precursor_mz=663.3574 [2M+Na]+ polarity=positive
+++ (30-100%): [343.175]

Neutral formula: C16H24N4O3
Fragment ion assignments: 343.175 C16H24N4NaO3+
MS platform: Bruker timsTOF Pro 2
Which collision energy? 40 eV
CCS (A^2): 282.3
